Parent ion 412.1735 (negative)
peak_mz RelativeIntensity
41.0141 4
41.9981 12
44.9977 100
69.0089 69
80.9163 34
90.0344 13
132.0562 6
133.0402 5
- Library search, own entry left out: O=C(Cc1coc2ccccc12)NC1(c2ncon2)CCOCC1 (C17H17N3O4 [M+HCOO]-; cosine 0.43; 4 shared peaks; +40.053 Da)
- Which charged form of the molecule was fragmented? [M+HCOO]-
- Which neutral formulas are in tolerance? C18H21N7O2 (-1.0 ppm), C13H21F4N7O (+2.5 ppm), C17H25N3O6 (+2.6 ppm), C15H22FN7O3 (-4.1 ppm); 32 CHNOPSFCl formulas within 5 ppm
- Based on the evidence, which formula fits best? C18H21N7O2
- Instrument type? Orbitrap ID-X
- Collision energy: 60% (normalized)
